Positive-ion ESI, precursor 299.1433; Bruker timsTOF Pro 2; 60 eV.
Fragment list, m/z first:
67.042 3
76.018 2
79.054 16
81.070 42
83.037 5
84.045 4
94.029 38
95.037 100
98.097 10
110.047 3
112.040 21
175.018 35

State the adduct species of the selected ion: [M+H]+. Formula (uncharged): C14H22N2O3S. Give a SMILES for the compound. CC(C)Oc1cncc(S(=O)(=O)N2CCCC2(C)C)c1.
